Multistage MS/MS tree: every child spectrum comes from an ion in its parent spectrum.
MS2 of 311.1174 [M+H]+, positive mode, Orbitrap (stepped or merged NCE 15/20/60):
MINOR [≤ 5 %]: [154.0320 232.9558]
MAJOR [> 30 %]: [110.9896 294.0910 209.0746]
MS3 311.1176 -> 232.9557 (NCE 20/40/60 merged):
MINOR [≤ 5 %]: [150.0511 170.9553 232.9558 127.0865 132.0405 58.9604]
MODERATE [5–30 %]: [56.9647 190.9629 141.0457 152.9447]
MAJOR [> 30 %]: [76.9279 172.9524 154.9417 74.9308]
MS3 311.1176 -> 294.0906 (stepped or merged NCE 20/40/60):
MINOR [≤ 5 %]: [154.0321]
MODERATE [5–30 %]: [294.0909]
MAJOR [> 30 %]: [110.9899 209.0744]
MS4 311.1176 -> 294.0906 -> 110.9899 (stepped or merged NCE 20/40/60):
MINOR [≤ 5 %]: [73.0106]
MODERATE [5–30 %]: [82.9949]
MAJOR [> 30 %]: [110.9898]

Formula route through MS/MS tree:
C13H19N4O3S+ -(H3N)-> C13H16N3O3S+ -(C8H13N3O2)-> C5H3OS+
FORMULA: C13H18N4O3S
SMILES: NC(=O)NC(=O)CCN1CCN(C(=O)c2ccsc2)CC1
